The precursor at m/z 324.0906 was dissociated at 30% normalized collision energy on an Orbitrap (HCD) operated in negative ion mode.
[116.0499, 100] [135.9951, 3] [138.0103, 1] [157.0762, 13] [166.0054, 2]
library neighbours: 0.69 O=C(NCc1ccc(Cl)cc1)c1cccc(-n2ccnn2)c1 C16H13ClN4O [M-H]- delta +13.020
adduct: [M-H]-
candidate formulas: C8H14ClF2N9O (+0.3 ppm), C18H16ClN3O (-1.0 ppm), C14H17FN3O3P (-3.9 ppm); 24 CHNOPSFCl formulas within 5 ppm
formula: C18H16ClN3O
fragments: 157.0762 C10H9N2-; 116.0499 C8H6N-
smiles: Cc1cc(C(=O)NCc2ccc(Cl)cc2)n(-c2ccccc2)n1
name: N-[(4-CHLOROPHENYL)METHYL]-3-METHYL-1-PHENYL-1H-PYRAZOLE-5-CARBOXAMIDE
